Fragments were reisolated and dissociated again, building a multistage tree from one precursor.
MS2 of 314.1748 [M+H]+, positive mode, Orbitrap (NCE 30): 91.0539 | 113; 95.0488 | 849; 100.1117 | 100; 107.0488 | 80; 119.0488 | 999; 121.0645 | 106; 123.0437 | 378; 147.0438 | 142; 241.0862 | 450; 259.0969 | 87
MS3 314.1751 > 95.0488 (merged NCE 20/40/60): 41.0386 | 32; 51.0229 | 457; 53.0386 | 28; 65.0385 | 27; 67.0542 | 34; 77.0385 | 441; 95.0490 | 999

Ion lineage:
C19H24NO3+ -(C13H17NO2)-> C6H7O+
Determine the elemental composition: C19H23NO3. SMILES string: CCN(CC)C(=O)c1ccccc1OCCOc1ccccc1. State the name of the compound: N,N-diethyl-2-(2-phenoxyethoxy)benzamide.
